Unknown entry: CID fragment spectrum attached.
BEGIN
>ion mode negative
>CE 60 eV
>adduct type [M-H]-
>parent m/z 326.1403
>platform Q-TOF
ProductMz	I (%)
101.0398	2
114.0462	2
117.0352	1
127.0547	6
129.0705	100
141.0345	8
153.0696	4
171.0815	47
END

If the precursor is [M-H]-, then M = 326.1403 + 1.0073 = 327.1476 Da.
Taking C19H21NO4 from the 39 candidates at 10 ppm (+1.6 ppm error, RDBE 10).
Annotated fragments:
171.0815 C12H11O-, loss of C7H9NO3
153.0696 C12H9-, loss of C7H11NO4
129.0705 C10H9-, loss of C9H11NO4
127.0547 C10H7-, loss of C9H13NO4
Substructures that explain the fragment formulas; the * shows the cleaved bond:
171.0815 *c1c(-c2ccccc2)oc(C)c1C
Verdict: Cc1oc(-c2ccccc2)c(C(=O)NC2CCC(C(=O)O)C2)c1C (formula C19H21NO4).
